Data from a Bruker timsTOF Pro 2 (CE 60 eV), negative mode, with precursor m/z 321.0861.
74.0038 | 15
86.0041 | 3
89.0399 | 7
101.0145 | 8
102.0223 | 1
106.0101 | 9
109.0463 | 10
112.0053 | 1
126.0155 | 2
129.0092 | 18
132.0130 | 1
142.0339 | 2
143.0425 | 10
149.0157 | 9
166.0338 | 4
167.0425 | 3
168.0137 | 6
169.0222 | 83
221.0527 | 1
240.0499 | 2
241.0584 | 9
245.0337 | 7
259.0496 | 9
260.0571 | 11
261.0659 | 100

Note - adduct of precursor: [M-H]-
What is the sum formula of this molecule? C16H13F3N2O2
Main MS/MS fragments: 261.0659 C16H9N2O2-, 260.0571 C14H7F3N2-, 169.0222 C7H3F2N2O-
Tentative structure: CC(=O)Nc1cc(F)c(F)cc1NC(=O)c1ccc(F)cc1C
